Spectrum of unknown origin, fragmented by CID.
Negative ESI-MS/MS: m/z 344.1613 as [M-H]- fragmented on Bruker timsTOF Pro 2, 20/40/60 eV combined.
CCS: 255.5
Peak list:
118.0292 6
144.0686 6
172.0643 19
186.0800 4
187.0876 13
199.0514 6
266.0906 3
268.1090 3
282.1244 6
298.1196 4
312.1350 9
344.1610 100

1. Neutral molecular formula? C18H23N3O4
2. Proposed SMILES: COc1cccc(-c2nc(C(=O)N3CC(OC)CC3CO)c(C)[nH]2)c1
